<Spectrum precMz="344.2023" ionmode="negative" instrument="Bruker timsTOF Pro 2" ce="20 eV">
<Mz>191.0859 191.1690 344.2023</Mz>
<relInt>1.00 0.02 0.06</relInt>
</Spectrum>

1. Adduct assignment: [M-H]-
2. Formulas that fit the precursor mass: C16H29ClFN5 (+0.1 ppm), C16H31N3O3S (+2.8 ppm), C16H28FN3O4 (+9.2 ppm); 24 CHNOPSFCl formulas within 10 ppm
3. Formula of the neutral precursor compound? C16H31N3O3S
4. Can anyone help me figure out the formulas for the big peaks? 191.0859 C7H15N2O2S-
5. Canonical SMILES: CS(=O)(=O)NCC1CCCCN1C(=O)NC1CCCCCCC1
